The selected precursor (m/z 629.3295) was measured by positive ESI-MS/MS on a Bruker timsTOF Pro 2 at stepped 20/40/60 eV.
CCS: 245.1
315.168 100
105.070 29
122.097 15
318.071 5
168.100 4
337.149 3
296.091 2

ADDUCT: [2M+H]+
FORMULA: C16H21F3N2O
PRECURSOR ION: C32H43F6N4O2+
GROUPS: urea, benzene ring, trifluoromethyl
SMILES: O=C(NCCc1ccccc1)NC1CCCC(C(F)(F)F)C1
NAME: 1-(2-phenylethyl)-3-[3-(trifluoromethyl)cyclohexyl]urea
